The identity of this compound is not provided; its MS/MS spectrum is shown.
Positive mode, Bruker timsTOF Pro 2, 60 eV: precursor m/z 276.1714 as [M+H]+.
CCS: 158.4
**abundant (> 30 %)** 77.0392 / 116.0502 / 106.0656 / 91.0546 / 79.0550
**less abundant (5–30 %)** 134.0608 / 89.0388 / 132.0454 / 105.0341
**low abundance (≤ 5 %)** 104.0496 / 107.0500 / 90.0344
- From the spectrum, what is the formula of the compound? C15H21N3O2
- Canonical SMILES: CCC(=O)N1CCC(NC(=O)c2ccccc2NC)C1
